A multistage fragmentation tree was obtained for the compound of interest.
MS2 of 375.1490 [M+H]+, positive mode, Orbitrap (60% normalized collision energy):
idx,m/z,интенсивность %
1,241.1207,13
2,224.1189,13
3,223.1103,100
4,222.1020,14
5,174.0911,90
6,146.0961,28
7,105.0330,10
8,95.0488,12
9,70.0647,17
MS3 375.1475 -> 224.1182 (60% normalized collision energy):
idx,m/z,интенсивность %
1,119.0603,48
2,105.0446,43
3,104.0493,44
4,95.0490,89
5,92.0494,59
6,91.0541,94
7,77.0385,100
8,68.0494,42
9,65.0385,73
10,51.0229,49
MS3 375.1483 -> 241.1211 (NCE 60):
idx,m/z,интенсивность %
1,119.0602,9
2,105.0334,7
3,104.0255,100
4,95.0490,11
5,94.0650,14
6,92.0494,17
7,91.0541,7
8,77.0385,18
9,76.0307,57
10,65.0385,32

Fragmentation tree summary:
C18H23N4O3S+ -(C4H9NO3S)-> C14H14N3+
Give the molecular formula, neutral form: C18H22N4O3S
Annotated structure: Cc1c(NC(=O)c2ccc(S(=O)(=O)N3CCCC3)cc2)n[nH]c1C1CC1
